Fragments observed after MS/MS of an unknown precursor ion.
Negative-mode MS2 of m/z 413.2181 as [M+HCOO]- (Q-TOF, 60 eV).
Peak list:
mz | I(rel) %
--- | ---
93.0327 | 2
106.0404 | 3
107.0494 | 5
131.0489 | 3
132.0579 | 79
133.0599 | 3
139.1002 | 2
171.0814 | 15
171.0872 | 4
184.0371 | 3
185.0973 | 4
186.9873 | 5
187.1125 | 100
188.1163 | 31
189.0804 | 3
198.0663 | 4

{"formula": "C21H28N4O2", "rdbe": "10", "groups": "amide; benzene ring", "smiles": "c12ccccc1C1(CC1C(=O)NCc1nnc(C(C)C)n1C)CC(C)(C)O2"}
